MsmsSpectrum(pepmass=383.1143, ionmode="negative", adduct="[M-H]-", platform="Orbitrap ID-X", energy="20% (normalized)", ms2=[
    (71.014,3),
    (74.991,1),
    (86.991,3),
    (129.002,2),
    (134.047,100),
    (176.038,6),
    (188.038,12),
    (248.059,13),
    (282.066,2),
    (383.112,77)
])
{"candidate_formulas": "C14H20N6O5S (0.0 ppm), C16H23F3O5S (-0.7 ppm), C15H26Cl2N2O5 (-0.8 ppm), C9H21ClF4N8S (-4.9 ppm); 69 CHNOPSFCl formulas within 5 ppm", "formula": "C14H20N6O5S", "rdbe": "8", "class": "5-deoxyribonucleosides / 5-deoxy-5-thionucleosides", "np_class": "Carbohydrates; Nucleosides", "smiles": "Nc1ncnc2c1ncn2C1OC(CSCCC(N)C(=O)O)C(O)C1O", "name": "S-adenosylhomocysteine"}
